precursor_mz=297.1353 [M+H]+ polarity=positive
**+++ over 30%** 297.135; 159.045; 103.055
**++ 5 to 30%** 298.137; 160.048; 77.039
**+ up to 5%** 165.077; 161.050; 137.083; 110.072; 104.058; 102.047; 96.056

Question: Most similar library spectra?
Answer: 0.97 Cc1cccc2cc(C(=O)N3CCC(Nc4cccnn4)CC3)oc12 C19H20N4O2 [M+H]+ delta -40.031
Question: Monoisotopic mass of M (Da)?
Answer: 296.1273
Question: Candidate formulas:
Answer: C16H16N4O2 (+2.4 ppm), C12H21FO7 (+3.0 ppm), C8H20N6O4S (+4.6 ppm), C11H22FN2O4P (-7.1 ppm); 29 CHNOPSFCl formulas within 10 ppm
Question: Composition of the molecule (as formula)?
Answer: C16H16N4O2
Question: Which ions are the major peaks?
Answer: 159.045 C10H7O2+, 137.083 C6H9N4+, 103.055 C8H7+, 77.039 C6H5+
Question: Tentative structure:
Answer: Cc1cccc2cc(C(=O)N3CCn4c(C)nnc4C3)oc12
Question: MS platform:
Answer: Bruker timsTOF Pro 2
Question: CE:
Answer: stepped 20/40/60 eV
Question: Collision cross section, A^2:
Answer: 174.4
